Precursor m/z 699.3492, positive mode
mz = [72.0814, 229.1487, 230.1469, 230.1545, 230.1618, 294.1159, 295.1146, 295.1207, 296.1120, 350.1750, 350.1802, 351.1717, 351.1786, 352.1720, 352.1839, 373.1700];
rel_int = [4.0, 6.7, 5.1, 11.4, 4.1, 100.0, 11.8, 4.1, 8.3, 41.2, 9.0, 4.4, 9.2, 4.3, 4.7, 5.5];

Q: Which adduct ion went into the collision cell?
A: [2M+H]+
Q: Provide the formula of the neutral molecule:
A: C19H27NO3S
Q: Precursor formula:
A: C38H55N2O6S2+
Q: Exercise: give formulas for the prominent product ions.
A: 294.1159 C15H20NO3S+; 230.1545 C15H20NO+
Q: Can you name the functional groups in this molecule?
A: amide; sulfone; benzene ring
Q: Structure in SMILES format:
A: CC(C)(C)S(=O)(=O)Cc1cccc(NC(=O)CC2=CCCCC2)c1
Q: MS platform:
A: Bruker timsTOF Pro 2
Q: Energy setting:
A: 40 eV
Q: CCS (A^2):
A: 261.5
